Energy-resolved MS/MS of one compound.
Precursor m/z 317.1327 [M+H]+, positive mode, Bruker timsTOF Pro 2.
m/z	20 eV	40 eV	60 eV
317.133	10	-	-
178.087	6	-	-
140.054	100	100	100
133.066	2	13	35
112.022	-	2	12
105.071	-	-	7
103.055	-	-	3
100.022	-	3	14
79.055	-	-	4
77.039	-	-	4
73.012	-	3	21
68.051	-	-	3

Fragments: 140.054 C7H10NS+, 133.066 C9H9O+, 100.022 C4H6NS+
Formula: C17H20N2O2S
Smiles: C1Cc2cc(CC(=O)NC(C)(C)c3nc(C)cs3)ccc2O1
